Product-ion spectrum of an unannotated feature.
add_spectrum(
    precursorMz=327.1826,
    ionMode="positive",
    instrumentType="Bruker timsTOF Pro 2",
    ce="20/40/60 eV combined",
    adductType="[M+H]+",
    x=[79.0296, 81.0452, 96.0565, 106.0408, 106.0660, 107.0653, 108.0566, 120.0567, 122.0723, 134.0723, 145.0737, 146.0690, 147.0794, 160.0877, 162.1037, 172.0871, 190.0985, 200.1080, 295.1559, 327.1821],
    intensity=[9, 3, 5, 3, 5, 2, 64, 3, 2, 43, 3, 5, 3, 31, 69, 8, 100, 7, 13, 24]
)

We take [M+H]+, so the intact neutral weighs 327.1826 - 1.0073 = 326.1753 Da.
At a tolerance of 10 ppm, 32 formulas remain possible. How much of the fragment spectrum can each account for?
C15H23FN4O3 -0.3 ppm, 97%
C16H27N2O3P -1.9 ppm, 97%
C18H22N4O2 +3.2 ppm, 98%
C11H19FN10O +7.9 ppm, 97%
Top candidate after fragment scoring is C18H22N4O2 at +3.2 ppm with RDBE 10.
Observed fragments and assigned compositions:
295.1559 C17H19N4O+, loss of methanol (CH4O)
200.1080 C13H14NO+, loss of C5H9N3O
190.0985 C10H12N3O+, loss of C8H11NO
172.0871 C10H10N3+, loss of C8H13NO2
162.1037 C9H12N3+, loss of C9H11NO2
160.0877 C9H10N3+, loss of C9H13NO2
134.0723 C7H8N3+, loss of C11H15NO2
108.0566 C5H6N3+, loss of C13H17NO2
79.0296 C4H3N2+, loss of C14H20N2O2
Suggested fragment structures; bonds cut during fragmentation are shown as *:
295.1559 *Cc1cccc(NC(=O)C2CCN(c3ncccn3)CC2)c1
190.0985 *C(=O)C1CCN(c2ncccn2)CC1
162.1037 *C1CCN(c2ncccn2)CC1
160.0877 *C1CCN(c2ncccn2)CC1
Confirmed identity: N-[3-(methoxymethyl)phenyl]-1-(pyrimidin-2-yl)piperidine-4-carboxamide, C18H22N4O2, c1(NC(=O)C2CCN(c3ncccn3)CC2)cccc(COC)c1
